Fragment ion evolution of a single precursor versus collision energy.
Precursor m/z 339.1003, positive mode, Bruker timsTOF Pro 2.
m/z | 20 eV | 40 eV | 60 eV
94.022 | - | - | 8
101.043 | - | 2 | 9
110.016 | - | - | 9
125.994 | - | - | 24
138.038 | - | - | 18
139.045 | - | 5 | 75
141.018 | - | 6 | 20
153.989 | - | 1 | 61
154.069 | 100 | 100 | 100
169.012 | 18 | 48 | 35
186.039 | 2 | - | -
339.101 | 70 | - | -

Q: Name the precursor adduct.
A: [M+H]+
Q: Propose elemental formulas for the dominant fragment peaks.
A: 169.012 C8H6FOS+, 154.069 C8H12NS+, 153.989 C7H3FOS+, 141.018 C7H6FS+, 139.045 C7H9NS+, 125.994 C6H3FS+
Q: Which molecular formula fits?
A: C16H19FN2OS2
Q: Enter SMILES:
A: CCc1nc(CCNC(=O)c2c(F)cccc2SC)sc1C
